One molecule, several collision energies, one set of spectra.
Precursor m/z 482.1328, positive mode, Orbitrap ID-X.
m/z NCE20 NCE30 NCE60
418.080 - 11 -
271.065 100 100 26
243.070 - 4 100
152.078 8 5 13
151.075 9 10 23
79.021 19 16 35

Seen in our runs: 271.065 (C13H11N4OS+) tops the low-energy scan, 243.070 (C12H11N4S+) tops the high-energy scan.
adduct	[M+H]+
fragments	418.080 C21H16N5OS2+; 271.065 C13H11N4OS+; 243.070 C12H11N4S+
formula	C23H23N5O3S2
smiles	CCOC(=O)c1c(NC(=O)CSc2nnc3c4ccccc4n(CC)c3n2)sc2c1CCC2
